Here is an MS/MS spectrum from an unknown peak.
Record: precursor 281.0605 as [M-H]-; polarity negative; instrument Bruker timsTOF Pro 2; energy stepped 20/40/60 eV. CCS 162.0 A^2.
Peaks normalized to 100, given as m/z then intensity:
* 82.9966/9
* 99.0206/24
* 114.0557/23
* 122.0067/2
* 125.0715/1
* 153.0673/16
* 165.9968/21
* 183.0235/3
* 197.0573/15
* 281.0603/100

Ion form [M-H]-; neutral M computed as 281.0605 + 1.0073 = 282.0678.
46 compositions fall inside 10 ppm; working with C12H14N2O4S (+1.2 ppm; RDBE 7).
Interpretation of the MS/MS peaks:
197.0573 C8H9N2O4-, loss of C4H4S
165.9968 C7H4NO2S-, loss of C5H9NO2
153.0673 C7H9N2O2-, loss of C5H4O2S
114.0557 C5H8NO2-, loss of C7H5NO2S
99.0206 C3H3N2O2-, loss of C9H10O2S
82.9966 C4H3S-, loss of C8H10N2O4
Product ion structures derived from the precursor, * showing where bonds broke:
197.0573 *C(=O)NCC(=O)NC1CC(C(=O)O)C1
165.9968 *C(=O)CNC(=O)c1cccs1
114.0557 *NC1CC(C(=O)O)C1
99.0206 *NC(=O)CNC(*)=O
Assigned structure O=C(CNC(=O)c1cccs1)NC1CC(C(=O)O)C1; molecular formula C12H14N2O4S.
